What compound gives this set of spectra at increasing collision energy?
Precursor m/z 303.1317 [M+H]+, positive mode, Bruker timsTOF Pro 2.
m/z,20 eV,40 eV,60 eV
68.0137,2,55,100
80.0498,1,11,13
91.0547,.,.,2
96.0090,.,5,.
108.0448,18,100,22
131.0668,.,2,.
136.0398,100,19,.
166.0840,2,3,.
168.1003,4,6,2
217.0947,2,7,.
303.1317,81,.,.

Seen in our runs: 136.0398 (C7H6NO2+) tops the low-energy scan, 68.0137 (C3H2NO+) tops the high-energy scan.
Peak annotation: 136.0398 C7H6NO2+, 108.0448 C6H6NO+, 80.0498 C5H6N+, 68.0137 C3H2NO+. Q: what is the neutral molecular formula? C14H17F3N2O2. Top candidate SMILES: O=C(c1conc1C1CC1)N1CCCC(CC(F)(F)F)C1.
